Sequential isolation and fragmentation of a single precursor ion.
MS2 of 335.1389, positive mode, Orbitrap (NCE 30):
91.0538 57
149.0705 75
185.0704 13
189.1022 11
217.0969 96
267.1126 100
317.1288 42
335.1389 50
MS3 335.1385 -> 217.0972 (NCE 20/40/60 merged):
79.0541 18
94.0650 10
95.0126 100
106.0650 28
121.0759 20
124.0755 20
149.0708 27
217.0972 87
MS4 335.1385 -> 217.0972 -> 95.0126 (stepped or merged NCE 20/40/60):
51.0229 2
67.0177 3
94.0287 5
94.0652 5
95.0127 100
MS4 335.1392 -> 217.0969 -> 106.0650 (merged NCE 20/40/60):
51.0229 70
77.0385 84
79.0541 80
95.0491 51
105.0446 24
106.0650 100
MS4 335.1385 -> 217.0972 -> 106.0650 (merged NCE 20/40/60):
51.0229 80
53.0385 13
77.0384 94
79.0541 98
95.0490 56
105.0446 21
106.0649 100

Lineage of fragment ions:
C20H19N2O3+ -(C8H6O)-> C12H13N2O2+ -(C7H10N2)-> C5H3O2+
C20H19N2O3+ -(C8H6O)-> C12H13N2O2+ -(C5H5NO2)-> C7H8N+
C20H19N2O3+ -(C8H6O)-> C12H13N2O2+ -(C5H5NO2)-> C7H8N+
ADDUCT	[M+H]+
FORMULA	C20H18N2O3
SMILES	Cc1ccc(NC(=O)c2ccco2)cc1NC(=O)Cc1ccccc1
